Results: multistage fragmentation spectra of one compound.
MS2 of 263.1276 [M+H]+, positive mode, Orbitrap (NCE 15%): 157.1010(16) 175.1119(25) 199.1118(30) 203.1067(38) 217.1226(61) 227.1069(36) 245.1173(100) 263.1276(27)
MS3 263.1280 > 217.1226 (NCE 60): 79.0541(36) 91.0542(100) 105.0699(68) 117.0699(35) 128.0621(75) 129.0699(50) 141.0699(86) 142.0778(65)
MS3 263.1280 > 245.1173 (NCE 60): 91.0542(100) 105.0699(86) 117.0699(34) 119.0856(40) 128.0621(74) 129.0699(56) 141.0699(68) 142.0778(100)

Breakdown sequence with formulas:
C15H19O4+ -(CH2O2)-> C14H17O2+
C15H19O4+ -(H2O)-> C15H17O3+
{"formula": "C15H18O4", "np_class": "Terpenoids > Sesquiterpenoids > Guaiane sesquiterpenoids", "name": "Psilostachyin B", "smiles": "C=C1C(=O)OC2C1CCC(C)=C1CCC(=O)OC12C"}
